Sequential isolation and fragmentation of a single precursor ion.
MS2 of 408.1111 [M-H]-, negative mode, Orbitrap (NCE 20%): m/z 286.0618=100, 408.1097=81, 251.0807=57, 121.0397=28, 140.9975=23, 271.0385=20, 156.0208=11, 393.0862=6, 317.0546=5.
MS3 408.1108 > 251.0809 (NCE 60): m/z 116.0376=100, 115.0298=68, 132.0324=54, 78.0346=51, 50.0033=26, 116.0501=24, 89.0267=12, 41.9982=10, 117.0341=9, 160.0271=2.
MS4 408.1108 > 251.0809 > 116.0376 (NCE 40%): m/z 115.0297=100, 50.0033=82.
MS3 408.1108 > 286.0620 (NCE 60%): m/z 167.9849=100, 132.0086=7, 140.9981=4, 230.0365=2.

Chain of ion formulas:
C22H19ClN3O3- -(C7H8ClNO)-> C15H11N2O2- -(C8H7O2)-> C7H4N2-
What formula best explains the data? C22H20ClN3O3. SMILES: COc1ccc(NC(=O)C(Cc2ccccc2)NC(=O)c2cccnc2)cc1Cl.
